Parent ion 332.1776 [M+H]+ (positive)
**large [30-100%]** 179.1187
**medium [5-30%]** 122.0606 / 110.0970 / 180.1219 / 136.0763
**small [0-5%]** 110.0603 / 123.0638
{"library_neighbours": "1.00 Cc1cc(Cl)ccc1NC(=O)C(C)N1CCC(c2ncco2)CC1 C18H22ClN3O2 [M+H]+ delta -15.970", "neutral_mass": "331.1696", "candidate_formulas": "C11H22FN9S (+0.1 ppm), C18H22FN3O2 (+2.2 ppm), C10H27ClFN7S (-5.4 ppm); 36 CHNOPSFCl formulas within 10 ppm", "formula": "C18H22FN3O2", "groups": "amide; tertiary amine; benzene ring; piperidine; aryl fluoride", "smiles": "O=C(Nc1ccc(C)c(F)c1)C(C)N1CCC(c2ncco2)CC1", "instrument": "Bruker timsTOF Pro 2", "collision_energy": "40 eV"}
